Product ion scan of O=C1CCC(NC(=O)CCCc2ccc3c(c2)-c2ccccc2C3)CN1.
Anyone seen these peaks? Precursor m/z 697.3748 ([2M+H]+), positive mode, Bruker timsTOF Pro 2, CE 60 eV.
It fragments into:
x:98.061, height:20, annotation:C5H8NO+
x:99.043, height:3
x:115.087, height:54, annotation:C5H11N2O+
x:116.073, height:7
x:193.101, height:2, annotation:C15H13+
x:217.102, height:9, annotation:C17H13+
x:235.113, height:100, annotation:C17H15O+
x:349.190, height:10
CCS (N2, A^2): 252.7
